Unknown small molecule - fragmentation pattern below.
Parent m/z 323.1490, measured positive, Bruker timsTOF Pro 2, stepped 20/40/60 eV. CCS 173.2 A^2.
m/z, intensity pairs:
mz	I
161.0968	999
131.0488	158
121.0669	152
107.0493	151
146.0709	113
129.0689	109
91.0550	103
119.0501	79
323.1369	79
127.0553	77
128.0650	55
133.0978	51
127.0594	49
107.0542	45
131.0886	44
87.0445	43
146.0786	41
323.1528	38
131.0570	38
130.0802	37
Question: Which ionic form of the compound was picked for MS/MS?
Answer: [M+H]+
Question: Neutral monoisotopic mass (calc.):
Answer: 322.1430
Question: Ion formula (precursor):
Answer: C18H19N4O2+
Question: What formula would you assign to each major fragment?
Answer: 161.0968 C11H13O+; 131.0488 C9H7O+; 129.0689 C10H9+; 121.0669 C8H9O+; 107.0493 C7H7O+
Question: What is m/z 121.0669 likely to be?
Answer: C8H9O+
Question: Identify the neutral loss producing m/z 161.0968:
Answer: C7H6N4O
Question: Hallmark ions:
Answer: 91.0550 = benzyl/tropylium
Question: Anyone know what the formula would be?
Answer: C18H18N4O2
Question: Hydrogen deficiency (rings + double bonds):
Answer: 12
Question: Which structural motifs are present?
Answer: amide, methoxy, benzene ring, imidazole, pyrimidine
Question: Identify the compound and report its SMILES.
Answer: c1(C(NC(=O)c2cn3cccnc3n2)C2CC2)ccc(OC)cc1
